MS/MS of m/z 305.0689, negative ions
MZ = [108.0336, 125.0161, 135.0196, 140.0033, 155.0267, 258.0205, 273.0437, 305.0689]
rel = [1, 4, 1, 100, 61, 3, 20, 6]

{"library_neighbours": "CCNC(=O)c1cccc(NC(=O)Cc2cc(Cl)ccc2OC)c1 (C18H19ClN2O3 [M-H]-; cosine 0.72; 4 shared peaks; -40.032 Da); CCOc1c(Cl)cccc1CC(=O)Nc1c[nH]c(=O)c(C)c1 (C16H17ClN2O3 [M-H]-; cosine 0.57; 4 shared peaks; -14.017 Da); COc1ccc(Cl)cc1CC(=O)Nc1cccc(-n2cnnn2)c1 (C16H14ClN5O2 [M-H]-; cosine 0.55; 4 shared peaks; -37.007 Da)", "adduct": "[M-H]-", "neutral_mass": "306.0771", "candidate_formulas": "C10H15ClF4N2O2 (+1.2 ppm), C10H20F2O4S2 (-3.0 ppm), C15H15ClN2O3 (-3.1 ppm), C14H7FN8 (-5.2 ppm), C13H11F5N2O (-9.7 ppm); 65 CHNOPSFCl formulas within 10 ppm", "formula": "C15H15ClN2O3", "fragments": "273.0437 C14H10ClN2O2-; 155.0267 C8H8ClO-; 140.0033 C7H5ClO-", "smiles": "COc1ccc(NC(=O)Cc2cc(Cl)ccc2OC)cn1", "instrument": "Bruker timsTOF Pro 2", "collision_energy": "stepped 20/40/60 eV", "ccs": "173.2"}
